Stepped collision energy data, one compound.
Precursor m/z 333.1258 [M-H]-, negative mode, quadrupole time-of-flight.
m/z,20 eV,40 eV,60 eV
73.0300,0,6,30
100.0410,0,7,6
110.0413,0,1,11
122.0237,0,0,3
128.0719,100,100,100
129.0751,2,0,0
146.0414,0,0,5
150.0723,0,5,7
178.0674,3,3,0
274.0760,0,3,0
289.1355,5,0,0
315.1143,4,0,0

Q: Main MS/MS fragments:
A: 128.0719 C6H10NO2-; 110.0413 C6H5FN-; 73.0300 C3H5O2-
Q: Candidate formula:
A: C17H19FN2O4
Q: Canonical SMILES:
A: CC(C(=O)O)N(C(=O)C1CCN(c2ccc(F)cc2)C1=O)C1CC1
